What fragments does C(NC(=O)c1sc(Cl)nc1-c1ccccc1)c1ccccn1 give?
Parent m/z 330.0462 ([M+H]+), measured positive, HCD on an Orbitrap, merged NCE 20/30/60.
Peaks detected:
221.978 100
330.046 42
161.005 23
133.010 12
159.014 10
193.983 9
312.036 9
110.060 7
